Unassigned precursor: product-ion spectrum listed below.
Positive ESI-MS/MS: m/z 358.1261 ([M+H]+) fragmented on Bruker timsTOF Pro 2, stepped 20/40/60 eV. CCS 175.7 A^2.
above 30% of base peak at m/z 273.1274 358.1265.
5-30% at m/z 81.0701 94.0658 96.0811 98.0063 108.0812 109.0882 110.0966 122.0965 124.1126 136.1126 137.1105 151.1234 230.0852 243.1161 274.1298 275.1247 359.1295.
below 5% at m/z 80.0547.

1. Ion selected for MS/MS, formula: C15H24N3O3S2+
2. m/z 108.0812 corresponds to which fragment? C7H10N+
3. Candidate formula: C15H23N3O3S2
4. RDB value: 6
5. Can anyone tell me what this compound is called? N-methyl-6-(oxetane-3-sulfonyl)-N-[(1,3-thiazol-2-yl)methyl]-6-azaspiro[2.5]octan-1-amine
6. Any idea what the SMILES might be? O=S(=O)(C1COC1)N1CCC2(CC1)CC2N(C)Cc1nccs1
